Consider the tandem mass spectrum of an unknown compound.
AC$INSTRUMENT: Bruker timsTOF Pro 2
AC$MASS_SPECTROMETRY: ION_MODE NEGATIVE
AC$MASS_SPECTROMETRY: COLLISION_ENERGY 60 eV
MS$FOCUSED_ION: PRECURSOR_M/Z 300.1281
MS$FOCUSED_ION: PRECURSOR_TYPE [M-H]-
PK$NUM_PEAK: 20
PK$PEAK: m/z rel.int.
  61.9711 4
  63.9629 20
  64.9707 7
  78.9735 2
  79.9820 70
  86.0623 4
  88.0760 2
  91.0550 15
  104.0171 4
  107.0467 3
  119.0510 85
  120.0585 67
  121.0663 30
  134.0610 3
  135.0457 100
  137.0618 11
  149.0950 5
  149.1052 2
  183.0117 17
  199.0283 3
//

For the [M-H]- case the neutral comes to 300.1281 + 1.0073 = 301.1354 Da.
The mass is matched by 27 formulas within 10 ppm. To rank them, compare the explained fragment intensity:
C14H23NO4S +2.0 ppm, 98%
C14H21ClFN3O -1.1 ppm, 90%
C13H21FN3O2P -0.5 ppm, 89%
C7H18ClF2N9 +4.0 ppm, 86%
No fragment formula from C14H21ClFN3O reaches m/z 63.9629, yet C14H23NO4S explains it as O2S-.
C14H23NO4S was retained as the molecular formula: +2.0 ppm, RDBE 4, best fragment agreement.
Proposed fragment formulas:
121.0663 C8H9O-, loss of C6H13NO3S
120.0585 C8H8O-, loss of C6H14NO3S
119.0510 C8H7O-, loss of C6H15NO3S
79.9820 H2NO2S-, loss of C14H20O2
63.9629 O2S-, loss of C14H22NO2
Here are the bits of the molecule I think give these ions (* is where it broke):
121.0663 *Oc1cc(*)c(C)cc1C
120.0585 *Oc1cc(*)c(C)cc1C
119.0510 *Oc1cc(*)c(C)cc1C
79.9820 *NS(*)(=O)=O
Compound: CCOc1cc(S(=O)(=O)NC(CC)CO)c(C)cc1C; Formula: C14H23NO4S
